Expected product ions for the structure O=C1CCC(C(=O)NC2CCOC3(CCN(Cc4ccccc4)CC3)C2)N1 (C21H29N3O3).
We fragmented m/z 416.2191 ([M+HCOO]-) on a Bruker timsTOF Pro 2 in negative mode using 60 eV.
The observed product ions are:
Tall: 82.0302 [C4H4NO-] 109.0409 [C5H5N2O-] 127.0509 [C5H7N2O2-] 153.0658 [C7H9N2O2-] 181.0982 [C9H13N2O2-] 314.1879 [C18H24N3O2-] 370.2142 [C21H28N3O3-]
Medium: 126.0553 [C6H8NO2-]
